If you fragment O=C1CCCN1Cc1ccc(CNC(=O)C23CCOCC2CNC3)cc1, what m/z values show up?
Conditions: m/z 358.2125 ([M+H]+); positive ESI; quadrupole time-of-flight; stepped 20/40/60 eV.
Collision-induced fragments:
{"peakList": [[82.064, 4], [97.065, 8], [105.070, 6], [126.091, 27], [132.081, 4], [154.086, 19], [188.107, 56], [358.213, 100]]}
